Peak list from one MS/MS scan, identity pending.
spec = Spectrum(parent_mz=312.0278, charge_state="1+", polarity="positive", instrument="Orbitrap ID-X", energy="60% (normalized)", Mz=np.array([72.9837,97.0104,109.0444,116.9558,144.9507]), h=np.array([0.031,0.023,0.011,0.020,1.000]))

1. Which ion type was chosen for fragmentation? [M+H]+
2. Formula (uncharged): C14H14ClNOS2
3. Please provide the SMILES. O=C(c1ccc(Cl)s1)N1CCC(c2ccsc2)CC1
